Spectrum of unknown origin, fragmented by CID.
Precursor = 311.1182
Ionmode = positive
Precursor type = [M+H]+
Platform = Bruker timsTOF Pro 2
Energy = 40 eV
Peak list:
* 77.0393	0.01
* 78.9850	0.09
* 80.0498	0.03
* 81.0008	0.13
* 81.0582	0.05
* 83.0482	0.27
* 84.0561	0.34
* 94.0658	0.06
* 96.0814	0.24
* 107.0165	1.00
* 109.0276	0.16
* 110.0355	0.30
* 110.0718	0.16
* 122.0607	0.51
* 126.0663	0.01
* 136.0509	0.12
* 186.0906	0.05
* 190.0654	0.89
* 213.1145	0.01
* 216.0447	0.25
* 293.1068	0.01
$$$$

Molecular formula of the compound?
C13H18N4O3S
Inferred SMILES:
Cc1cc(C)c(C(=O)Nc2ccn(CCS(C)(=O)=O)n2)[nH]1
Q: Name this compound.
N-[1-(2-methanesulfonylethyl)-1H-pyrazol-3-yl]-3,5-dimethyl-1H-pyrrole-2-carboxamide
